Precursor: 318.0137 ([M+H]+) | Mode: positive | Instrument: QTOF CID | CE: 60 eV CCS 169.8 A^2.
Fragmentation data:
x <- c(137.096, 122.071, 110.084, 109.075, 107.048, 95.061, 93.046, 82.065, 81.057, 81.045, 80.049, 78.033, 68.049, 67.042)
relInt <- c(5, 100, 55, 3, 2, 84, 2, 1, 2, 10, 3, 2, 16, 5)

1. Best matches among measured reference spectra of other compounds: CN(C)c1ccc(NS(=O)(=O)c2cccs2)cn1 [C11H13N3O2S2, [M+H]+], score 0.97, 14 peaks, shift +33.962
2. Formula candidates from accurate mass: C11H12ClN3O2S2 (+1.5 ppm), C7H13FN3O4PS2 (-1.5 ppm), C15H8ClNO5 (-8.4 ppm); 75 CHNOPSFCl formulas within 10 ppm
3. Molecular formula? C11H12ClN3O2S2
4. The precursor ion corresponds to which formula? C11H13ClN3O2S2+
5. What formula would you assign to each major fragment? 122.071 C6H8N3+, 95.061 C5H7N2+
6. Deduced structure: c1cc(S(=O)(=O)Nc2ccc(N(C)C)nc2)sc1Cl
